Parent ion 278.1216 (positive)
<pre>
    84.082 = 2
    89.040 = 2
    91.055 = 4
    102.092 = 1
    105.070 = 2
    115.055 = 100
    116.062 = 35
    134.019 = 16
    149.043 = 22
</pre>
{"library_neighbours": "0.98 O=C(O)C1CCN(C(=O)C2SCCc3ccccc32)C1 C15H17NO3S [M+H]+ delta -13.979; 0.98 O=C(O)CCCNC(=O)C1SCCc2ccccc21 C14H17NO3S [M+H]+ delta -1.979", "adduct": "[M+H]+", "formula": "C15H19NO2S", "diagnostic_ions": "91.055 = benzyl/tropylium", "smiles": "O=C(C1SCCc2ccccc21)N1CCCC1CO", "name": "[1-(3,4-dihydro-1H-2-benzothiopyran-1-carbonyl)pyrrolidin-2-yl]methanol", "instrument": "Bruker timsTOF Pro 2", "collision_energy": "60 eV", "ccs": "159.9"}
